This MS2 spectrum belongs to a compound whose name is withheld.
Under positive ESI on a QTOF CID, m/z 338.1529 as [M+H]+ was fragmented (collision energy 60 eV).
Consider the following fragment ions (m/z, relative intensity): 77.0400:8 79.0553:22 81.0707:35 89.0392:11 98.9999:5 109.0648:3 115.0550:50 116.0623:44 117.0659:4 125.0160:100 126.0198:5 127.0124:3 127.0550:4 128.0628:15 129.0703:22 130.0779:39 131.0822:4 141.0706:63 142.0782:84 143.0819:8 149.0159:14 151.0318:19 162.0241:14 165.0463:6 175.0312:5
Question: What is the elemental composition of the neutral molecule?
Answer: C18H24ClNO3
Question: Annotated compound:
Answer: 1-[(3R,4S)-3-(4-chlorophenyl)-4-(hydroxymethyl)pyrrolidine-1-carbonyl]cyclohexan-1-ol
Question: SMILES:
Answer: O=C(N1CC(CO)C(c2ccc(Cl)cc2)C1)C1(O)CCCCC1
